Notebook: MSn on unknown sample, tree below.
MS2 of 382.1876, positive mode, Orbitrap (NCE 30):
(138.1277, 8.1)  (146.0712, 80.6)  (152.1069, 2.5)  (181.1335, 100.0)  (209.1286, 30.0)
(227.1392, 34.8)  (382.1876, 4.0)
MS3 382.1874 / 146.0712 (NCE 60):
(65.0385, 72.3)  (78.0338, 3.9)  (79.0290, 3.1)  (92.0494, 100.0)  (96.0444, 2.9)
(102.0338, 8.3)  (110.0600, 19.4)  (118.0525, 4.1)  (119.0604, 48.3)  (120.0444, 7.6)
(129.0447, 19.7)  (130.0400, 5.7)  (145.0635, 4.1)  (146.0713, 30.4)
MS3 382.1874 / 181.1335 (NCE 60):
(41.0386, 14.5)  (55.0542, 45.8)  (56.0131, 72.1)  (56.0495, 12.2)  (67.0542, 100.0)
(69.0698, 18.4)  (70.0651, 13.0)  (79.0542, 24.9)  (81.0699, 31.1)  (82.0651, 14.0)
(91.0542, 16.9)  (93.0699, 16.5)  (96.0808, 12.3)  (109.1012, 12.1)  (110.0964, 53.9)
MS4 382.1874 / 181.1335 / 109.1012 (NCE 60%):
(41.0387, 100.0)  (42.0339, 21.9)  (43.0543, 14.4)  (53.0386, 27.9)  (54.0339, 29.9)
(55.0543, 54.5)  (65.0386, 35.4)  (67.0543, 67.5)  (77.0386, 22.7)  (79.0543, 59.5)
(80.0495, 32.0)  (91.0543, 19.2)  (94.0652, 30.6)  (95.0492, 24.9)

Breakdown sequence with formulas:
C20H24N5O3+, minus C12H16N2O3 gives C8H8N3+
C20H24N5O3+, minus C10H7N3O2 gives C10H17N2O+, minus C2H4N2O gives C8H13+
Adduct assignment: [M+H]+
Suggest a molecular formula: C20H23N5O3
Output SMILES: CC1CC(C)CC2(C1)NC(=O)N(CC(=O)Nc1ccc3nccnc3c1)C2=O
